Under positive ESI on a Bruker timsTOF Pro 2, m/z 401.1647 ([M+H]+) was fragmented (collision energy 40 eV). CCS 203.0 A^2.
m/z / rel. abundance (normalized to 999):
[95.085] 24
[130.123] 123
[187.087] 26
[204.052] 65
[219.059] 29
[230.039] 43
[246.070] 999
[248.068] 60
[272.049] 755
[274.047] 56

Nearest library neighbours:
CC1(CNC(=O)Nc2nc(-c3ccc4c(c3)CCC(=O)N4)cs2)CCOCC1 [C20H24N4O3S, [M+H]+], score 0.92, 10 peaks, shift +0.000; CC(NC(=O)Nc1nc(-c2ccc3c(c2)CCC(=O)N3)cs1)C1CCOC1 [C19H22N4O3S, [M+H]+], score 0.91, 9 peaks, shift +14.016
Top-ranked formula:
C20H24N4O3S
What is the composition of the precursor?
C20H25N4O3S+
Detected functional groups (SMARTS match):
lactam; urea; benzene ring; thiazole
Give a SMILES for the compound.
n1c(-c2ccc3c(c2)CCC(=O)N3)csc1NC(=O)NC(C)CC1CCOC1
